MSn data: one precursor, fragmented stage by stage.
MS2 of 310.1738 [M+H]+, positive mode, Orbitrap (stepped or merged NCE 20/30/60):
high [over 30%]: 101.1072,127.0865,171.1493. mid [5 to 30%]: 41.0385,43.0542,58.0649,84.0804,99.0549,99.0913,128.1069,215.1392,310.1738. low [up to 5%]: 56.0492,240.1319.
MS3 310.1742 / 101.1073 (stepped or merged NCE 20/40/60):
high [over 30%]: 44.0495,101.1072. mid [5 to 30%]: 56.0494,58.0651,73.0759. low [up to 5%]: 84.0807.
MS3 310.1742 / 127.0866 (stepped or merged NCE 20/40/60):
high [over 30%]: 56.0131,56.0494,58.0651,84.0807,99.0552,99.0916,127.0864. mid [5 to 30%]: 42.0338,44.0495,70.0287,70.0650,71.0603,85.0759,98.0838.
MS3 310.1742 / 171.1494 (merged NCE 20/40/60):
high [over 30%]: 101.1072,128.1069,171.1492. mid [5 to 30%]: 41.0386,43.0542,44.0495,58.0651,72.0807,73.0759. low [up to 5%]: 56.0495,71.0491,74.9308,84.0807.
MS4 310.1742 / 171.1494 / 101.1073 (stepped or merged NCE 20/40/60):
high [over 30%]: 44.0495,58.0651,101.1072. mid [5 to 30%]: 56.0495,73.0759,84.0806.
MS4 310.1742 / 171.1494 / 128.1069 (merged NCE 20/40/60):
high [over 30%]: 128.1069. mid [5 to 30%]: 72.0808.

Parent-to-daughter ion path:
C13H23F3N3O2+, minus C8H10F3NO2 gives C5H13N2+
C13H23F3N3O2+, minus C7H12F3NO gives C6H11N2O+
C13H23F3N3O2+, minus C4H4F3NO gives C9H19N2O+, minus C4H6O gives C5H13N2+
C13H23F3N3O2+, minus C4H4F3NO gives C9H19N2O+, minus C2H5N gives C7H14NO+
Question: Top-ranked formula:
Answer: C13H22F3N3O2
Question: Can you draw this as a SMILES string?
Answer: CC(C)C(=O)N1CCCN(C(=O)NC(C)C(F)(F)F)CC1
